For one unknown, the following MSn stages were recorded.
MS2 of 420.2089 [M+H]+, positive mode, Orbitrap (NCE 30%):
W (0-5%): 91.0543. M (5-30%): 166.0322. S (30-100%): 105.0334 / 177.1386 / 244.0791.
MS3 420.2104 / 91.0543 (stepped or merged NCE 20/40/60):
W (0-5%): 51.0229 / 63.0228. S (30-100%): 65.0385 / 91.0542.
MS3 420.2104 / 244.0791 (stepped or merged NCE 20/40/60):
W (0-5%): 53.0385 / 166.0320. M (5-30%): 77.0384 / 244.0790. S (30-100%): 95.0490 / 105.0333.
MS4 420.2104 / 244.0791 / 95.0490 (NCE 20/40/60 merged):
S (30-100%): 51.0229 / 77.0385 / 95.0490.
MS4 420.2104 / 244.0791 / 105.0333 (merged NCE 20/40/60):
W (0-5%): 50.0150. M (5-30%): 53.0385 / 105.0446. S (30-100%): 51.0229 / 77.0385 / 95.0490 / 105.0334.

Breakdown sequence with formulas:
C25H30N3OS+, minus C18H23N3OS gives C7H7+
C25H30N3OS+, minus C11H16N2 gives C14H14NOS+, minus C7H9NS gives C7H5O+
Question: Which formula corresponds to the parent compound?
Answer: C25H29N3OS
Question: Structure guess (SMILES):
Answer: CCc1cc(CN2CCN(Cc3ccccc3)CC2)c(NC(=O)c2ccccc2)s1
